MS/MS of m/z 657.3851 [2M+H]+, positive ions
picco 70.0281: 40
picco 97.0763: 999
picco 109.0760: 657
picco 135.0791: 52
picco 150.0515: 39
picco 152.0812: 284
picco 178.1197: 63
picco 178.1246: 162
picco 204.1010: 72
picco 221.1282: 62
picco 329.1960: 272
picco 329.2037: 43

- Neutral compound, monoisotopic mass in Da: 328.1899
- What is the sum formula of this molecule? C18H24N4O2
- Give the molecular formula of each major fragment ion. 329.1960 C18H25N4O2+; 221.1282 C12H17N2O2+; 204.1010 C12H14NO2+; 178.1246 C11H16NO+; 152.0812 C7H10N3O+; 135.0791 C9H11O+; 109.0760 C6H9N2+; 97.0763 C5H9N2+
- What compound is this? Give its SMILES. Cc1n[nH]c(C)c1CNC(=O)N1CCOC(C)(c2ccccc2)C1
- MS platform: Bruker timsTOF Pro 2
- CE: 60 eV
- Collision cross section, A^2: 250.0
